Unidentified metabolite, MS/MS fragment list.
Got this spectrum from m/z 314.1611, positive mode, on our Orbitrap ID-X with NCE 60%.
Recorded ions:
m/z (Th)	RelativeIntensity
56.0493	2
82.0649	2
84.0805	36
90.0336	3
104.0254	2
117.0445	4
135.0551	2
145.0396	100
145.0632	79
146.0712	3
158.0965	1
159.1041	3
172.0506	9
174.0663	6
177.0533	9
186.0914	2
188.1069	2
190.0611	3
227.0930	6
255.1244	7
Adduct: [M+H]+
Neutral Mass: 313.1539
Precursor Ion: C16H20N5O2+
Fragments: 255.1244 C14H15N4O+; 174.0663 C9H8N3O+; 172.0506 C9H6N3O+; 145.0632 C8H7N3+; 84.0805 C5H10N+
Diagnostic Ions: 84.0805 = tetrahydropyridinium (piperidine type)
Formula: C16H19N5O2
Rdbe: 10
Groups: amide, benzene ring, piperidine
Smiles: CNC(=O)C1CCCCN1C(=O)c1ccc(-n2cnnc2)cc1
